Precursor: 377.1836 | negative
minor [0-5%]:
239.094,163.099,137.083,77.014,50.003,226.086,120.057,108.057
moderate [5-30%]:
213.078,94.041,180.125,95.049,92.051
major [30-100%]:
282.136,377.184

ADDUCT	[M-H]-
FORMULA	C19H22N8O
PRECURSOR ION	C19H21N8O-
FRAGMENTS	282.136 C15H16N5O-; 213.078 C11H9N4O-; 180.125 C8H14N5-; 95.049 C4H5N3-; 94.041 C4H4N3-
RDBE	13
GROUPS	amide; tertiary amine; benzene ring; piperazine
SMILES	Cc1nc(CN2CCN(c3ccc(C(=O)Nc4ccccc4)nn3)CC2)n[nH]1
INSTRUMENT	Orbitrap ID-X, MSn scans merged into one pseudo-MS2
COLLISION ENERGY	stepped or merged NCE 20/30/40/60
